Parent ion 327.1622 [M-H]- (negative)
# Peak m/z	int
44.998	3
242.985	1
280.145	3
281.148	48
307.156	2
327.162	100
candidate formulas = C11H29N4O3PS (-1.0 ppm), C18H21FN4O (-1.4 ppm), C15H27F3O2S (+3.3 ppm), C20H25ClN2 (-3.5 ppm), C13H24N6O2S (+4.1 ppm); 20 CHNOPSFCl formulas within 5 ppm
formula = C18H21FN4O
smiles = C1CC1c1nc(C2CCCN(C(=O)c3cccc(C)c3F)C2)n[nH]1
instrument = Orbitrap ID-X
collision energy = NCE 20%
